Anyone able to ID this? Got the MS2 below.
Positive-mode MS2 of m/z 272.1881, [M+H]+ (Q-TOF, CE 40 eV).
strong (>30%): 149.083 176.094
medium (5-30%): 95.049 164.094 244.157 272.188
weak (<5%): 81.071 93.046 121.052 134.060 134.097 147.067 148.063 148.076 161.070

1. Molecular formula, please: C15H21N5
2. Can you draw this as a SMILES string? CCc1nnc2ccc(NCCC3=CCCCC3)nn12
